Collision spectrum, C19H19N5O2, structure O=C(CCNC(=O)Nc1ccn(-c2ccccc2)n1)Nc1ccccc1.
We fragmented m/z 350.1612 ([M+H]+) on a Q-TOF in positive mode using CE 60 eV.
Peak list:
major, over 30%: 77.039 / 94.065 / 116.050 / 118.066 / 143.061 / 186.067 | moderate, 5 to 30%: 69.008 / 91.054 / 102.034 / 104.050 / 119.062 / 131.061 / 145.040 / 158.072 / 160.087 / 168.056
